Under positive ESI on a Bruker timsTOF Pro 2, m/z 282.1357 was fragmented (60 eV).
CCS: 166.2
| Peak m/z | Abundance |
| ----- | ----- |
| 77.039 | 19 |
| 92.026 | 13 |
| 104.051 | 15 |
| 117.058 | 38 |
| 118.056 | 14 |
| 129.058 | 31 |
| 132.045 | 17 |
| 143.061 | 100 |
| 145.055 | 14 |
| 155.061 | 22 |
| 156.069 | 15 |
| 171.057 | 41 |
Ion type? [M+H]+. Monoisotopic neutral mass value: 281.1277. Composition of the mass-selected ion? C15H16N5O+. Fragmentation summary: 171.057 C10H7N2O+, 156.069 C10H8N2+, 155.061 C10H7N2+, 143.061 C9H7N2+, 77.039 C6H5+. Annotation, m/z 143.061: C9H7N2+. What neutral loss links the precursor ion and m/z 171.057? C5H9N3. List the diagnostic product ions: 77.039 = phenyl. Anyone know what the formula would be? C15H15N5O. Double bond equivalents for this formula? 11. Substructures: methoxy; aniline nitrogen; benzene ring; pyrazole. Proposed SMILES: COc1ccc(-n2ccc(CNc3cnccn3)n2)cc1.
